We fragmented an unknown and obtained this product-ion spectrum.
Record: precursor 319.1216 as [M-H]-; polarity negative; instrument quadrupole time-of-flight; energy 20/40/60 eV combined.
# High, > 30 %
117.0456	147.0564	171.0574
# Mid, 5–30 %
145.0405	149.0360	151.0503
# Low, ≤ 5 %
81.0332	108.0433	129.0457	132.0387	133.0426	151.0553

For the [M-H]- case the neutral comes to 319.1216 + 1.0073 = 320.1289 Da.
We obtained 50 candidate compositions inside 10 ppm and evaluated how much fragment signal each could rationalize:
C15H17FN4O3 +1.3 ppm, 100%
C9H18FN8O2P +4.5 ppm, 100%
C18H16N4O2 +4.8 ppm, 100%
C15H20N4O2S -5.7 ppm, 100%
C13H17ClN8 +7.5 ppm, 100%
Coverage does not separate C15H17FN4O3 from C18H16N4O2; the formula is C15H17FN4O3 (+1.3 ppm, RDBE 9).
Which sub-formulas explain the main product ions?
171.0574 C7H8FN2O2-, loss of C8H8N2O
151.0503 C7H7N2O2-, loss of C8H9FN2O
149.0360 C7H5N2O2-, loss of C8H11FN2O
147.0564 C8H7N2O-, loss of C7H9FN2O2
145.0405 C8H5N2O-, loss of C7H11FN2O2
129.0457 C8H5N2-, loss of C7H11FN2O3
117.0456 C7H5N2-, loss of C8H11FN2O3
Fragment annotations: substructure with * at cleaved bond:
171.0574 *C(=O)CN1CC(F)CC1C(N)=O
151.0503 *C(=O)CN1CC(*)CC1C(N)=O
147.0564 *N1CC(=O)Nc2ccccc21
145.0405 *N1CC(=O)Nc2ccccc21
This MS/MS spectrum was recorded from NC(=O)C1CC(F)CN1CC(=O)N1CC(=O)Nc2ccccc21, which has the formula C15H17FN4O3.
Chiral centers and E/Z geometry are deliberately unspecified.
